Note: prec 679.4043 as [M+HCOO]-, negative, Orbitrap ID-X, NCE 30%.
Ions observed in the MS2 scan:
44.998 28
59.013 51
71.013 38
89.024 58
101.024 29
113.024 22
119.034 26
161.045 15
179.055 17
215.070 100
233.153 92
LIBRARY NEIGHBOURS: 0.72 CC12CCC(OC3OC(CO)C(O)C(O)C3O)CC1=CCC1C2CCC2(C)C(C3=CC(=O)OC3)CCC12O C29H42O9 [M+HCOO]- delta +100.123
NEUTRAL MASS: 634.4081
FORMULA: C36H58O9
PRECURSOR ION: C37H59O11-
DIAGNOSTIC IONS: 113.024 = hexuronic-acid or hexose ring fragment, 59.013 = acetate or sugar cross-ring ion
RDBE: 8
CLASS: Lipids and lipid-like molecules > Steroids and steroid derivatives > Cucurbitacins
NP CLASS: Terpenoids; Triterpenoids; Cucurbitane triterpenoids
GROUPS: aldehyde, alcohol, glycoside, steroid-type tetracycle
SMILES: CC(CC=CC(C)(C)O)C1CCC2(C)C3C(OC4OC(CO)C(O)C(O)C4O)C=C4C(CCC(O)C4(C)C)C3(C=O)CCC12C
NAME: Momordicoside L
REPORTED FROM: Momordica charantia
